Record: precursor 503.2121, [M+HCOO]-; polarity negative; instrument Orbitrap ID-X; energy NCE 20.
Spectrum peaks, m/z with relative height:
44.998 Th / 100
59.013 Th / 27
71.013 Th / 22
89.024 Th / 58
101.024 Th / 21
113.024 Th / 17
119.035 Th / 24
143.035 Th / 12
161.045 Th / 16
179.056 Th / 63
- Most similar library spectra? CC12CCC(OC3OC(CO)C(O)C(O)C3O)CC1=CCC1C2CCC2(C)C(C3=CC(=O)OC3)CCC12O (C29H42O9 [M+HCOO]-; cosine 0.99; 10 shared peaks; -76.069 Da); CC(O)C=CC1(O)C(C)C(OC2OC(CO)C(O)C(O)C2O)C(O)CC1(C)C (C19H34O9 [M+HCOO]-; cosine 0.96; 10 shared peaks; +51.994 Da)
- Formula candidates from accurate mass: C22H34O10 (-2.8 ppm), C14H26F4N10O3 (+2.9 ppm), C25H35N2O2PS (-3.9 ppm), C19H34F3N2O5P (-4.0 ppm); 91 CHNOPSFCl formulas within 5 ppm
- Formula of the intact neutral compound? C22H34O10
- Annotate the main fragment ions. 179.056 C6H11O6-; 89.024 C3H5O3-; 44.998 CHO2-
- Any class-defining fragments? 113.024 = hexuronic-acid or hexose ring fragment; 59.013 = acetate or sugar cross-ring ion
- Superclass/class: Lipids and lipid-like molecules > Prenol lipids
- Inferred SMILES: C=C(C(=O)OC)C1CCC2(C)C(OC3OC(CO)C(O)C(O)C3O)CC(=O)C(C)C2C1O
